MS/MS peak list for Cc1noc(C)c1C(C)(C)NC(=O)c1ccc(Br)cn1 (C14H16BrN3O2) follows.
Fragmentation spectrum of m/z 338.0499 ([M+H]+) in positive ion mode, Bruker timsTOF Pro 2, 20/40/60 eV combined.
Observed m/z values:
#ProductMz,Abundance [%],Ion
77.0391,2.1,
80.0501,4.8,C5H6N+
81.0578,4.2,
94.0660,2.3,C6H8N+
96.0812,41.4,C6H10N+
138.0916,100.0,C8H12NO+
155.9447,31.2,C5H3BrN+
183.9397,15.2,C6H3BrNO+
200.9662,16.9,C6H6BrN2O+
240.9970,9.6,C9H10BrN2O+
338.0502,15.0,C14H17BrN3O2+
